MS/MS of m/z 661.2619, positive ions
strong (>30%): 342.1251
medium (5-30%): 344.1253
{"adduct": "[2M+Na]+", "formula": "C16H21N3O2S", "instrument": "Bruker timsTOF Pro 2", "collision_energy": "20 eV", "ccs": "254.3"}
